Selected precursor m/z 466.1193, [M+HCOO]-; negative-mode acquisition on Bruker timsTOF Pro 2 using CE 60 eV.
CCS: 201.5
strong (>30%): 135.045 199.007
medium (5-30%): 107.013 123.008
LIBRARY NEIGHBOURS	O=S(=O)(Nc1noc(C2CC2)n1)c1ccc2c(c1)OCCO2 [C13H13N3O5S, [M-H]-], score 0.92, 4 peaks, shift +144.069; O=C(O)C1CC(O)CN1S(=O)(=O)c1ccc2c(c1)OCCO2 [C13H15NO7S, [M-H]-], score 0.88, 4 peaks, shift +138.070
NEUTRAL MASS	421.1195
CANDIDATE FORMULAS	C12H22ClF6N3O4 (+1.9 ppm), C20H23NO7S (+3.7 ppm), C17H18F2N7O2P (-4.0 ppm), C27H20NO2P (-4.9 ppm), C13H30Cl2N5O2PS (-5.7 ppm); 195 CHNOPSFCl formulas within 10 ppm
FORMULA	C20H23NO7S
PRECURSOR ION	C21H24NO9S-
FRAGMENTS	199.007 C8H7O4S-, 135.045 C8H7O2-, 107.013 C6H3O2-
NAME	3-(2,3-dihydro-1,4-benzodioxine-6-sulfonyl)-N-[(2,5-dimethoxyphenyl)methyl]propanamide
SMILES	COc1ccc(OC)c(CNC(=O)CCS(=O)(=O)c2ccc3c(c2)OCCO3)c1
